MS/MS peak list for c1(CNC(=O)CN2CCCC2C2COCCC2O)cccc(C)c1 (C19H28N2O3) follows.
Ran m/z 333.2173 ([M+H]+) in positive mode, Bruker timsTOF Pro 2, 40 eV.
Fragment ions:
84.0820 100 C5H10N+
105.0710 43 C8H9+
231.1501 29 C14H19N2O+
166.1236 29 C10H16NO+
82.0665 18 C5H8N+
184.1337 12 C10H18NO2+
315.2074 5 C19H27N2O2+
136.1131 4 C9H14N+
